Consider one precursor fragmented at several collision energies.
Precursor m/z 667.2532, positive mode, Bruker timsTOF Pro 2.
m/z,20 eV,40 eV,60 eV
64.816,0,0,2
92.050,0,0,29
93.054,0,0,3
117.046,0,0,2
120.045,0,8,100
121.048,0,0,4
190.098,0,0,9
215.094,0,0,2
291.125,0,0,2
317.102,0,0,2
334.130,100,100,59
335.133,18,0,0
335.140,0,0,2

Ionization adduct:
[2M+H]+
For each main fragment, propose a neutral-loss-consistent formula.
334.130 C18H16N5O2+; 92.050 C6H6N+
Suggest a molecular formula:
C18H15N5O2
Propose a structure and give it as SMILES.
Cc1ncccc1-c1nc(-c2cccc(-n3c(C)c[nH]c3=O)c2)no1
